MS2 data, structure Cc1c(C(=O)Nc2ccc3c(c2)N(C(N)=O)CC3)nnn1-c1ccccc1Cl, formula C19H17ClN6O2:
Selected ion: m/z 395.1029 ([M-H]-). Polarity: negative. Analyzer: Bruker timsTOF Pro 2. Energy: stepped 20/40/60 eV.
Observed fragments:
133.0786 10
146.0623 5 C9H8NO-
159.0574 15
164.0267 100
165.0371 5
192.0335 24 C9H7ClN3-
197.0280 6
202.0605 12
288.1127 14 C18H14N3O-
324.0913 7 C18H15ClN3O-
395.1036 49 C19H16ClN6O2-
Collision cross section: 206.6
